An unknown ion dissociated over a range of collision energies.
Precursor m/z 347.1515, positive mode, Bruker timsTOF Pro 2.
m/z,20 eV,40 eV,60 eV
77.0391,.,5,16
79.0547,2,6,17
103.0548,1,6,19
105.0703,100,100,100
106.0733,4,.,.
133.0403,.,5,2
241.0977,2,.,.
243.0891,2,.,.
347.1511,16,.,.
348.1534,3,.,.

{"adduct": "[M+H]+", "formula": "C20H18N4O2", "smiles": "Cc1ccc(Cn2cccc(NC(=O)c3cc(C#N)cn3C)c2=O)cc1"}
